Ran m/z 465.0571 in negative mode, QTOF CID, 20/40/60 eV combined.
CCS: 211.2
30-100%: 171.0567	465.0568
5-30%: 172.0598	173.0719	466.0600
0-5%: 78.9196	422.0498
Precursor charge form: [M-H]-
Determine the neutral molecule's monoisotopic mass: 466.0641
Formula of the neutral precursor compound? C22H19BrN4O3
Q: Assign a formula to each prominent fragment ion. 422.0498 C21H17BrN3O2-, 173.0719 C10H9N2O-, 171.0567 C10H7N2O-, 78.9196 Br-
NEUTRAL_LOSSES: CHNO (isocyanic acid) to 422.0498
Detected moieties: amide; lactam; benzene ring; aryl bromide
SMILES: O=C(NC1CCCN(c2ccc(Br)cc2)C1=O)c1ccc(=O)n(-c2ccccc2)n1
